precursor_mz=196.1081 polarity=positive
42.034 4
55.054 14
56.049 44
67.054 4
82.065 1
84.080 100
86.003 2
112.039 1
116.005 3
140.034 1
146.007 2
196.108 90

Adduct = [M+H]+
Neutral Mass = 195.1008
Formula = C9H13N3O2
Fragments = 84.080 C5H10N+, 67.054 C5H7+, 56.049 C3H6N+, 55.054 C4H7+, 42.034 C2H4N+
Diagnostic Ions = 84.080 = tetrahydropyridinium (piperidine type)
Groups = carboxylic acid, secondary amine, piperidine, pyrazole
Name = 1-(Piperidin-3-yl)-1H-pyrazole-3-carboxylic acid
Smiles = O=C(O)c1ccn(C2CCCNC2)n1
Instrument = Orbitrap ID-X
Collision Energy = NCE 15/20/30/60 merged
